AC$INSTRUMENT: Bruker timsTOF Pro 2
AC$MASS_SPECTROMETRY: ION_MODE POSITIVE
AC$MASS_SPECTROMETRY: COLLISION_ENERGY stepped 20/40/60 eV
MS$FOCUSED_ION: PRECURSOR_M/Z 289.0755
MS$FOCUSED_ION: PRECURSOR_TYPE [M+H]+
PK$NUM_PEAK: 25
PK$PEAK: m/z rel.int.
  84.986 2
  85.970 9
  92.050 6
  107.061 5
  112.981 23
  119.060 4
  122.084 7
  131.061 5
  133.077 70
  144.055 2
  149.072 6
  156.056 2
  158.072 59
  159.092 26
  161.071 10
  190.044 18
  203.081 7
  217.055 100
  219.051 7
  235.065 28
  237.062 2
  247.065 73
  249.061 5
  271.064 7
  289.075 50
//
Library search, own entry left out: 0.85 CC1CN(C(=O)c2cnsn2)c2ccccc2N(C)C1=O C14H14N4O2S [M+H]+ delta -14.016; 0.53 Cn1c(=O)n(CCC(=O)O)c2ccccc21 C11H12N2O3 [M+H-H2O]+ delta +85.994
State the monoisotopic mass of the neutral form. 288.0681
Molecular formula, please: C13H12N4O2S
Inferred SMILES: c12ccccc1N(C)C(=O)CCN2C(=O)c1cnsn1
